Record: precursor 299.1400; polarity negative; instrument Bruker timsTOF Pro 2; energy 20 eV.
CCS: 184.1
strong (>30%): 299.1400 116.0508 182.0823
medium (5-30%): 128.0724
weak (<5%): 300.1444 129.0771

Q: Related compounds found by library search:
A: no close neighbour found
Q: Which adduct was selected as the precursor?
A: [M-H]-
Q: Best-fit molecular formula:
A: C17H20N2O3
Q: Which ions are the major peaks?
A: 182.0823 C9H12NO3-; 128.0724 C6H10NO2-; 116.0508 C8H6N-
Q: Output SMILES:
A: O=C(CCn1ccc2ccccc21)NC1CCC(C(=O)O)C1
